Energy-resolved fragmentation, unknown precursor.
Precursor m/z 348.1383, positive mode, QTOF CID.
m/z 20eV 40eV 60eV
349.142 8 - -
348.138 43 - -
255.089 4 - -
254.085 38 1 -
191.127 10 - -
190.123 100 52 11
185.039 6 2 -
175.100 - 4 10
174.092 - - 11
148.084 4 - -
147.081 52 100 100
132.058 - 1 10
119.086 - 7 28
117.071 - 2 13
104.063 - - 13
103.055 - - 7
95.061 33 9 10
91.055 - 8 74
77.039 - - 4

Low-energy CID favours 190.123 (C12H16NO+), whereas high-energy CID favours 147.081 (C10H11O+).
adduct: [M+H]+
fragments: 254.085 C12H16NO3S+; 190.123 C12H16NO+; 174.092 C11H12NO+; 147.081 C10H11O+; 119.086 C9H11+; 117.071 C9H9+; 104.063 C8H8+; 95.061 C5H7N2+
formula: C17H21N3O3S
smiles: c1ccnc(NS(=O)(=O)CCNC(=O)c2ccc(C(C)C)cc2)c1
